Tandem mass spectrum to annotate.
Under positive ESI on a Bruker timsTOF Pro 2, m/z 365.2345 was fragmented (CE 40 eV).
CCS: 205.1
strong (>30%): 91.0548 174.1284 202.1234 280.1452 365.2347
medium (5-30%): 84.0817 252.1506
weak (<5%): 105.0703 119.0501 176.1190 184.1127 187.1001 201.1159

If [M+H]+ is correct, the neutral compound is 365.2345 - 1.0073 = 364.2272 Da.
29 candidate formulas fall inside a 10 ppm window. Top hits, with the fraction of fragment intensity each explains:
C19H29FN4O2 -0.6 ppm, 75%
C20H33N2O2P -2.0 ppm, 74%
C22H28N4O +2.5 ppm, 94%
C21H33ClN2O -2.5 ppm, 73%
C19H32N4OS -6.8 ppm, 75%
The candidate C22H28N4O wins on explained fragment intensity; error +2.5 ppm, RDBE 11.
The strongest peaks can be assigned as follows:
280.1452 C17H18N3O+, loss of piperidine (C5H11N)
202.1234 C13H16NO+, loss of C9H13N3
174.1284 C12H16N+, loss of C10H13N3O
91.0548 C7H7+, loss of C15H22N4O; benzyl/tropylium
84.0817 C5H10N+, loss of C17H19N3O; tetrahydropyridinium (piperidine type)
Product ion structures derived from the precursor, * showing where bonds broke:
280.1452 *C(=O)c1ccc(CNc2ncnc3c2CCCCC3)cc1
202.1234 *Cc1ccc(C(=O)N2CCCCC2)cc1
91.0548 *Cc1ccc(*)cc1
84.0817 *N1CCCCC1
Compound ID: N-{[4-(piperidine-1-carbonyl)phenyl]methyl}-5H,6H,7H,8H,9H-cyclohepta[d]pyrimidin-4-amine; molecular formula C22H28N4O; SMILES O=C(c1ccc(CNc2ncnc3c2CCCCC3)cc1)N1CCCCC1
